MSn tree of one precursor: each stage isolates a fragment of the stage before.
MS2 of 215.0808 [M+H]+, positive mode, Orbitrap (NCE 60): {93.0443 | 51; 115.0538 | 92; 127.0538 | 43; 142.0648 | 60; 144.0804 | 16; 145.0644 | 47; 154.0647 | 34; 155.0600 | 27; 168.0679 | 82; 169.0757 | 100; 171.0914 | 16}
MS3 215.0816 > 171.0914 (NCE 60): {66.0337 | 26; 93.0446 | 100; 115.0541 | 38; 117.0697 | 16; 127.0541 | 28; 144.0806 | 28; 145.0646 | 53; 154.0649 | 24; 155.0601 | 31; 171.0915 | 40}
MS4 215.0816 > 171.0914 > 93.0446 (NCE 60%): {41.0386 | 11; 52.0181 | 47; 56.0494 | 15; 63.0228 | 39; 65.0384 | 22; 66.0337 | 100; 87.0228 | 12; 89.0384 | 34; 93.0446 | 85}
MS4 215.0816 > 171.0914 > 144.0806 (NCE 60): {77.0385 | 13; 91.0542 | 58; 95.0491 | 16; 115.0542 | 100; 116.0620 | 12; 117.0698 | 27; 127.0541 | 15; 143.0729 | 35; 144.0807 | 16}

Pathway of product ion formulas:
C12H11N2O2+ -(CO2)-> C11H11N2+ -(C6H6)-> C5H5N2+
C12H11N2O2+ -(CO2)-> C11H11N2+ -(CHN)-> C10H10N+
{"formula": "C12H10N2O2", "smiles": "Nc1c(C(=O)O)ccnc1-c1ccccc1"}
